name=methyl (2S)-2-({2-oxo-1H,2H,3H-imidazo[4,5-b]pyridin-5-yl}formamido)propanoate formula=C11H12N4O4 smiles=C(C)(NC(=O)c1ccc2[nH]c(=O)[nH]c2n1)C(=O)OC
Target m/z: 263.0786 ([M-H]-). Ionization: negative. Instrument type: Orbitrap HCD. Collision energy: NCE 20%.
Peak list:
strong (>30%): 263.0795 231.0532
medium (5-30%): 203.0581
weak (<5%): 134.0363 187.0631
